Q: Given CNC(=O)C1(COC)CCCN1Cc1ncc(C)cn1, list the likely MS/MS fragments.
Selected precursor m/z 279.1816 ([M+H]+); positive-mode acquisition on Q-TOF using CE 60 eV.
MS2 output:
70.065:147[C4H8N+] 80.050:194[C5H6N+] 81.058:23[C5H7N+] 82.065:57[C5H8N+] 83.073:23[C5H9N+] 94.066:51[C6H8N+] 98.061:999[C5H8NO+] 107.061:82[C6H7N2+] 108.069:103[C6H8N2+] 109.078:34[C6H9N2+] 113.084:53
